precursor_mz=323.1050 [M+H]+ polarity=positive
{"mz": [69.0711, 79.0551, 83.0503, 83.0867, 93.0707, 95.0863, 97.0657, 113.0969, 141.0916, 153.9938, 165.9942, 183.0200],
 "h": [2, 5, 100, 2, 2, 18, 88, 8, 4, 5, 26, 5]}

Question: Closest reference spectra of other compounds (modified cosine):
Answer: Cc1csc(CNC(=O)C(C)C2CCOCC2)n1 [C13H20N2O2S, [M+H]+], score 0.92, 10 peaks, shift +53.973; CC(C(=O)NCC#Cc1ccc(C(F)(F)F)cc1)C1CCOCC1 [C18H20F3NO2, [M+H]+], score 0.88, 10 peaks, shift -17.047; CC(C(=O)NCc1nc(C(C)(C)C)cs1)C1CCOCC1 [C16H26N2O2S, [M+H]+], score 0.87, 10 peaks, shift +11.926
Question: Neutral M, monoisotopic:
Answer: 322.0963
Question: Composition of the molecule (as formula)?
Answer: C13H17F3N2O2S
Question: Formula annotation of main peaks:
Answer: 183.0200 C5H6F3N2S+, 165.9942 C5H3F3NS+, 153.9938 C4H3F3NS+, 141.0916 C8H13O2+, 113.0969 C7H13O+, 97.0657 C6H9O+, 95.0863 C7H11+, 83.0503 C5H7O+
Question: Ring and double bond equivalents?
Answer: 5
Question: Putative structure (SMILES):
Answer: CC(C(=O)NCc1nc(C(F)(F)F)cs1)C1CCOCC1
Question: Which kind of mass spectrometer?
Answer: Bruker timsTOF Pro 2
Question: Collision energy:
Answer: 40 eV
